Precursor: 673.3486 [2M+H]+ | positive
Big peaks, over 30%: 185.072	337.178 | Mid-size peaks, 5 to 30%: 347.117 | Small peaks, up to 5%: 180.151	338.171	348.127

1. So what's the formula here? C18H20N6O
2. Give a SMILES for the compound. CCc1nnc2n1CCN(C(=O)c1ccc(-n3ccc(C)n3)cc1)C2
3. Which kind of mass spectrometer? Bruker timsTOF Pro 2
4. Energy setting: 60 eV
5. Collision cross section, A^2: 254.5
